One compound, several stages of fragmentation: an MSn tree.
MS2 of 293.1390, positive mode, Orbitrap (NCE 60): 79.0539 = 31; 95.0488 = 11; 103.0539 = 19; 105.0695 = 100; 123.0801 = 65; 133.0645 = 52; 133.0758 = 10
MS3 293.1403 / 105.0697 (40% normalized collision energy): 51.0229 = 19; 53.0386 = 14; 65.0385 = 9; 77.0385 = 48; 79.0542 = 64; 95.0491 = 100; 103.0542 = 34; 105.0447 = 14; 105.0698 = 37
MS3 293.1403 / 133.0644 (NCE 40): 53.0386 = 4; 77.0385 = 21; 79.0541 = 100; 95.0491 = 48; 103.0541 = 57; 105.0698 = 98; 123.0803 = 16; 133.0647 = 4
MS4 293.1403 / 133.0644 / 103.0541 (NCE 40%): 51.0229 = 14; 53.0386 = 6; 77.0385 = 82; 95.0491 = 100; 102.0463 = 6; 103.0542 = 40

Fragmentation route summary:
C17H17N4O+, minus C9H8N4O gives C8H9+
C17H17N4O+, minus C8H8N4 gives C9H9O+, minus CH2O gives C8H7+
Adduct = [M+H]+
Formula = C17H16N4O
Smiles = Cc1cc(C)cc(C(=O)Nc2ccccc2-c2ncn[nH]2)c1
